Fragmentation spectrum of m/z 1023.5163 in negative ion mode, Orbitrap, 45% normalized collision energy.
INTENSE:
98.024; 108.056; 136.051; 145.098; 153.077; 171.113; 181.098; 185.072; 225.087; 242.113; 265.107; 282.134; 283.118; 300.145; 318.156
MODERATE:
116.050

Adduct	[M-H]-
Formula	C50H68N14O10
Groups	carboxylic acid; amide; lactam; guanidine; benzene ring; indole; imidazole
Smiles	CCCCC(NC(C)=O)C(=O)NC1CC(=O)NCCCCC(C(=O)O)NC(=O)C(Cc2c[nH]c3ccccc23)NC(=O)C(CCCN=C(N)N)NC(=O)C(Cc2ccccc2)NC(=O)C(Cc2cnc[nH]2)NC1=O
Name	Bremelanotide
